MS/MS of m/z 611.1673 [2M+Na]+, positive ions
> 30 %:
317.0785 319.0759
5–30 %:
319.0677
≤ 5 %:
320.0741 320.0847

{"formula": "C13H15ClN4O2", "precursor_ion": "C26H30Cl2N8NaO4+", "rdbe": "8", "instrument": "Bruker timsTOF Pro 2", "collision_energy": "20 eV", "ccs": "225.2"}
